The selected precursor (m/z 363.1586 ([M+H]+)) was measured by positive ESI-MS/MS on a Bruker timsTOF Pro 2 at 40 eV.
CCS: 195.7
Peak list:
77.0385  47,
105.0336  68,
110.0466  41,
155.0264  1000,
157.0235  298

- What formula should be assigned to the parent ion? C18H24ClN4O2+
- Can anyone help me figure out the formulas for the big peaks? 155.0264 C8H8ClO+; 105.0336 C7H5O+; 77.0385 C6H5+
- What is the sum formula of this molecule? C18H23ClN4O2
- SMILES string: CCOc1ccnc(N2CCN(Cc3ccc(OC)c(Cl)c3)CC2)n1
